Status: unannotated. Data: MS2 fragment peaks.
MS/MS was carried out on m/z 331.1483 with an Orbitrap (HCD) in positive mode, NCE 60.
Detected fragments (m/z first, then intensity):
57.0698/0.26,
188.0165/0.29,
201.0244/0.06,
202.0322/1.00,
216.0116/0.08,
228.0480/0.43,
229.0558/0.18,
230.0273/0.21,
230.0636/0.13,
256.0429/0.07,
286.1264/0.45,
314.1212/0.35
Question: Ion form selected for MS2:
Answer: [M+H]+
Question: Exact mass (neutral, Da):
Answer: 330.1402
Question: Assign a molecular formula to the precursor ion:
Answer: C18H23N2O2S+
Question: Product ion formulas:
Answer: 314.1212 C18H20NO2S+, 286.1264 C17H20NOS+, 230.0273 C12H8NO2S+, 229.0558 C13H11NOS+, 228.0480 C13H10NOS+, 202.0322 C11H8NOS+, 188.0165 C10H6NOS+, 57.0698 C4H9+
Question: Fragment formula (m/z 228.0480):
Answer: C13H10NOS+
Question: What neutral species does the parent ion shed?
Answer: H3N (ammonia) to 314.1212, CH3NO (formamide (or NH3 + CO)) to 286.1264
Question: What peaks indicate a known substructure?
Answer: 57.0698 = butyl cation
Question: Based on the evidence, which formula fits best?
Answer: C18H22N2O2S
Question: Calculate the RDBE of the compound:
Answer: 9
Question: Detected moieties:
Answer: lactam, aniline nitrogen, furan, thiophene
Question: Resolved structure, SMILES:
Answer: CC(C)(C)C1CCc2c(sc3c2C(=O)NC(c2ccco2)N3)C1
